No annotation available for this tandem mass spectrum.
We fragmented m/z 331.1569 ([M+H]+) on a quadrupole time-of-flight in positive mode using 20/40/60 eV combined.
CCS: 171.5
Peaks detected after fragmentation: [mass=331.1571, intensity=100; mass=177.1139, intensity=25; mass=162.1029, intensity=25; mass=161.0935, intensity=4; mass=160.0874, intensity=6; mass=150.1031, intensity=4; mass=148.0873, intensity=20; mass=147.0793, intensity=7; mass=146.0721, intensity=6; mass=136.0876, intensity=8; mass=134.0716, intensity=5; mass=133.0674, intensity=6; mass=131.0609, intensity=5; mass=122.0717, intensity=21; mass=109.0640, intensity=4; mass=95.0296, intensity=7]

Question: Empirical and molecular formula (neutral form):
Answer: C17H19FN4O2
Question: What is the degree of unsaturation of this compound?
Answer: 10
Question: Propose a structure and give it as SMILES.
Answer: c1cc(C2CCCN(C(=O)COc3ccc(F)cc3)C2)nc(N)n1
Question: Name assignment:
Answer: 1-[3-(2-aminopyrimidin-4-yl)piperidin-1-yl]-2-(4-fluorophenoxy)ethan-1-one
